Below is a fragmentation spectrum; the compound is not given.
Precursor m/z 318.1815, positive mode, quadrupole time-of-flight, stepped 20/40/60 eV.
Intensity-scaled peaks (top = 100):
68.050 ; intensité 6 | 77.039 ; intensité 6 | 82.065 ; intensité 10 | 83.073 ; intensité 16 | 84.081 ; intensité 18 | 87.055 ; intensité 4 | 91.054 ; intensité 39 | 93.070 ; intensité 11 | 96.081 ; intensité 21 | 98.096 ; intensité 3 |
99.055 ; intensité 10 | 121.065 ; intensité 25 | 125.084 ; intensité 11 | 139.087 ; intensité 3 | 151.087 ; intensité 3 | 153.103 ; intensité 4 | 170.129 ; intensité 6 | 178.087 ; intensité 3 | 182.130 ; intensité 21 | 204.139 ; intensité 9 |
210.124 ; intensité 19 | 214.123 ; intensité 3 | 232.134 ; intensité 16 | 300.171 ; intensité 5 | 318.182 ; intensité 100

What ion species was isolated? [M+H]+. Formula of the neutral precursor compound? C17H23N3O3. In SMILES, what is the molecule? Cc1ccc(OCC(=O)N2CCCC(N3CCNC3=O)C2)cc1.
